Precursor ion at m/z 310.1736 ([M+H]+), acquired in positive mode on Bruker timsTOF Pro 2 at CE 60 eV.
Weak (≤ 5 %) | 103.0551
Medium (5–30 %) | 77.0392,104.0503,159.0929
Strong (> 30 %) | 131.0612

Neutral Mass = 309.1653
Precursor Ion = C16H22F2N3O+
Fragments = 104.0503 C4H7FNO+, 103.0551 C5H8FO+, 77.0392 C3H6FO+
Formula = C16H21F2N3O
Groups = alcohol, tertiary amine, benzene ring, piperidine, pyrazole
Smiles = CCn1nc(CN2CCC(O)(C(F)F)CC2)c2ccccc21
